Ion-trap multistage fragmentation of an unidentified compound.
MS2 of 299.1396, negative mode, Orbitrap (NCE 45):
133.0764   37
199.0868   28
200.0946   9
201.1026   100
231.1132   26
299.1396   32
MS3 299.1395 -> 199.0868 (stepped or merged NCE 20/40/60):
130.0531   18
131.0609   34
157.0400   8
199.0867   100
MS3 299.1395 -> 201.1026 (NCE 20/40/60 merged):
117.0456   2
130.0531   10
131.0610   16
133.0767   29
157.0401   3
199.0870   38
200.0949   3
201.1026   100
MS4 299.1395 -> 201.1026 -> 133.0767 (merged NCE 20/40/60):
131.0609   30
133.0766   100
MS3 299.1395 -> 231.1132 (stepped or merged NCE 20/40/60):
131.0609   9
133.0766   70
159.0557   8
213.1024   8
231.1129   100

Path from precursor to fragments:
C17H19N2O3- -(C5H8O2)-> C12H11N2O-
C17H19N2O3- -(C5H6O2)-> C12H13N2O- -(C4H4O)-> C8H9N2-
C17H19N2O3- -(C4H4O)-> C13H15N2O2-
ADDUCT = [M-H]-
FORMULA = C17H20N2O3
SMILES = O=C(Nc1ccc2c(c1)N(C(=O)C1CCCO1)CC2)C1CC1
